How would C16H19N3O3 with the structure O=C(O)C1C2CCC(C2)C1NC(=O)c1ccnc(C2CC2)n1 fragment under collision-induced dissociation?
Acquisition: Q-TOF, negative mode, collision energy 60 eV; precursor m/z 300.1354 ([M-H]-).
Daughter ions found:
<91.029, 1.00>
<119.060, 0.42>
<145.075, 0.09>
<226.097, 0.17>
